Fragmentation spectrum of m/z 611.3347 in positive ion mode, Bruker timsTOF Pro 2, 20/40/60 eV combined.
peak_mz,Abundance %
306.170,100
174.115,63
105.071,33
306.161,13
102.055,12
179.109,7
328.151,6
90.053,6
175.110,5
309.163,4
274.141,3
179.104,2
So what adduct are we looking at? [2M+H]+
MolecularFormula: C17H23NO4
Which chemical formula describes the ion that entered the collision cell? C34H47N2O8+
MS2 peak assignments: 306.170 C17H24NO4+; 174.115 C8H16NO3+; 105.071 C8H9+; 102.055 C4H8NO2+
What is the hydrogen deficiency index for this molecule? 7
Connectivity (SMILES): COC(=O)CN(C(=O)Cc1ccccc1C)C1CCOCC1
